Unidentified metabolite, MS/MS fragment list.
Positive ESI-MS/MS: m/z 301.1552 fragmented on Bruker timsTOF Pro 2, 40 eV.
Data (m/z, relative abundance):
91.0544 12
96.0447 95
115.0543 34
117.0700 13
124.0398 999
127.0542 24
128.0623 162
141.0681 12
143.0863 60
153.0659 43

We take [M+H]+, so the intact neutral weighs 301.1552 - 1.0073 = 300.1479 Da.
Candidates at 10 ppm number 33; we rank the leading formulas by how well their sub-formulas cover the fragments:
C17H20N2O3 +1.8 ppm, 99%
C11H21N6O2P +5.2 ppm, 98%
C10H17FN8O2 +6.9 ppm, 98%
Parsimony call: C17H20N2O3 (+1.8 ppm, RDBE 9) beats C11H21N6O2P, which covers the fragments equally but needs more heteroatom kinds.
With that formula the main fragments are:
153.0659 C7H9N2O2+, loss of C10H12O
143.0863 C11H11+, loss of C6H10N2O3
128.0623 C10H8+, loss of C7H13N2O3
124.0398 C6H6NO2+, loss of C11H15NO
115.0543 C9H7+, loss of C8H14N2O3
96.0447 C5H6NO+, loss of C12H15NO2
Proposed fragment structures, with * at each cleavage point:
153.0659 *CNC(=O)c1coc(CC)n1
124.0398 *C(=O)c1coc(CC)n1
96.0447 *c1coc(CC)n1
Structure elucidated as CCc1nc(C(=O)NCC2CCOC2c2ccccc2)co1; its formula is C17H20N2O3.
